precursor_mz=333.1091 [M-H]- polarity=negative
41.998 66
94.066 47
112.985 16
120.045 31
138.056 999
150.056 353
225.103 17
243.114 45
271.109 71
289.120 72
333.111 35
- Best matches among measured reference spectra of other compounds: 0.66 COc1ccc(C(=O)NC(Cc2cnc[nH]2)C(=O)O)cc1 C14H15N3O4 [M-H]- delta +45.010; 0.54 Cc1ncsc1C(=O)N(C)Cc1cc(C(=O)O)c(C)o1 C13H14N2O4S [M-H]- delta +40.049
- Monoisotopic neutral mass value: 334.1165
- Formula: C16H18N2O6
- Neutral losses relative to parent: CO2 (carbon dioxide) to 289.120
- Identify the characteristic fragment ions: 41.998 = cyanate
- Identify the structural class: Organic acids and derivatives > Carboxylic acids and derivatives > Amino acids, peptides, and analogues
- Compound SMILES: COc1cccc(C(=O)NC2CC(N)(C(=O)O)C3C(C(=O)O)C23)c1
- Instrument: Orbitrap ID-X
- Collision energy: NCE 30
